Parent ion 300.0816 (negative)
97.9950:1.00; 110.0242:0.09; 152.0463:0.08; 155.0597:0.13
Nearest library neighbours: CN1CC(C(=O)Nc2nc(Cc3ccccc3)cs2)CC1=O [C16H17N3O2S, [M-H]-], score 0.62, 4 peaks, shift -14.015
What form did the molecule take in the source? [M-H]-
Deduce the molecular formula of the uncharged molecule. C15H15N3O2S
Exercise: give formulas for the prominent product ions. 110.0242 C5H4NO2-; 97.9950 C3H2N2S-
Which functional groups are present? amide, lactam, benzene ring, thiazole
Please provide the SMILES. c1cccc(Cc2csc(NC(=O)C3CNC(=O)C3)n2)c1
Which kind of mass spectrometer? Bruker timsTOF Pro 2
Energy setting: 60 eV
CCS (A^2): 177.9
